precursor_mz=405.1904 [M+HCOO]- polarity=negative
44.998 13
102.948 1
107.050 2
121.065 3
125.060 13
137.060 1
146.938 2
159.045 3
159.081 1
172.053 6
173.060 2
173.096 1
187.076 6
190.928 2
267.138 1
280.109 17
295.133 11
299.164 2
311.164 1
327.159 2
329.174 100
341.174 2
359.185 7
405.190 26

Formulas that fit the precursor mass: C19H30F2O2S (-3.5 ppm), C21H28O5 (-4.1 ppm), C17H32N2O2S2 (+4.7 ppm), C13H30ClFN4O4 (-4.9 ppm); 26 CHNOPSFCl formulas within 5 ppm. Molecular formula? C21H28O5. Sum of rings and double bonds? 8. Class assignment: Steroids and steroid derivatives / Hydroxysteroids. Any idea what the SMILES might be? CC12C=CC(=O)C=C1CCC1C2C(O)CC2(C)C1CCC2(O)C(=O)CO. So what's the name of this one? prednisolone. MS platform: Orbitrap ID-X. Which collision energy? merged NCE 15/20/60.
